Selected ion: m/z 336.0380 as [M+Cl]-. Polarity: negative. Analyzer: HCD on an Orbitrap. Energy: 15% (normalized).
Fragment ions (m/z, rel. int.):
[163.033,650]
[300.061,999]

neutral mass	301.0685
candidate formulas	C15H12FN3OS (+0.3 ppm), C11H15ClF3NO3 (-2.2 ppm), C14H11N3O5 (-4.2 ppm); 21 CHNOPSFCl formulas within 5 ppm
formula	C15H12FN3OS
smiles	Cc1ccc2nc(NC(=O)Nc3ccc(F)cc3)sc2c1
